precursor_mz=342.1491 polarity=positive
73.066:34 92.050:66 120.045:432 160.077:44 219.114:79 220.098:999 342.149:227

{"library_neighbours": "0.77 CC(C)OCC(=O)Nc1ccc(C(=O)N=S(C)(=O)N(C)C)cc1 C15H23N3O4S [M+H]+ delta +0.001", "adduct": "[M+H]+", "candidate_formulas": "C12H21F6NO3 (-2.2 ppm), C15H23N3O4S (+2.6 ppm), C14H25ClFNO5 (+3.8 ppm), C12H19N7O5 (-8.6 ppm); 54 CHNOPSFCl formulas within 10 ppm", "formula": "C15H23N3O4S", "smiles": "CCC(OC)C(=O)Nc1ccc(C(=O)N=S(C)(=O)N(C)C)cc1", "name": "N-[(dimethylamino)(methyl)oxo-lambda6-sulfanylidene]-4-(2-methoxybutanamido)benzamide", "instrument": "Bruker timsTOF Pro 2", "collision_energy": "stepped 20/40/60 eV", "ccs": "187.0"}
